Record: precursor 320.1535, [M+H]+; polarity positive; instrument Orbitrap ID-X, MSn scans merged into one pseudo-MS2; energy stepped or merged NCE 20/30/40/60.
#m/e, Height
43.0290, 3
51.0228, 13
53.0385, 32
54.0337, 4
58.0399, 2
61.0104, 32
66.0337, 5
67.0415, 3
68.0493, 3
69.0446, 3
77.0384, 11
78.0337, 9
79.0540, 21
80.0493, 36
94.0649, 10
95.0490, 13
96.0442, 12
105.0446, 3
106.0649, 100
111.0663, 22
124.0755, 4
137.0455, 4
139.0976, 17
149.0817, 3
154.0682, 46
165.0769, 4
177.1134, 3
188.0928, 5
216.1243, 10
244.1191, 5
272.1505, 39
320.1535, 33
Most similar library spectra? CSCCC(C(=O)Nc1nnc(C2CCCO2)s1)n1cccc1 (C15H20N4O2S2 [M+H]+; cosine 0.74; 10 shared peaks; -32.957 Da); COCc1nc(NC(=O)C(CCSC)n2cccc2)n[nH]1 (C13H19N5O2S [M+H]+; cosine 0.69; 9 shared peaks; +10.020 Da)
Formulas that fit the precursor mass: C15H21N5OS (-1.4 ppm), C12H19F2N5O3 (+2.0 ppm), C7H23ClFN9S (-2.3 ppm), C9H24Cl2FN7 (+2.5 ppm); 16 CHNOPSFCl formulas within 5 ppm
Deduce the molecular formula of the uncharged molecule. C15H21N5OS
Propose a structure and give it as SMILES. CSCCC(C(=O)Nc1n[nH]c(C2CCC2)n1)n1cccc1
